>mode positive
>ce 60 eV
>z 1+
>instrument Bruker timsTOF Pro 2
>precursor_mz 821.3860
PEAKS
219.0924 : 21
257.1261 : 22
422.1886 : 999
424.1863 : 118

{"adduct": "[2M+Na]+", "formula": "C22H29N3O2S", "smiles": "CCc1nc2c(s1)C(N(C)C(=O)NCC1(c3ccccc3OC)CC1)CCC2"}
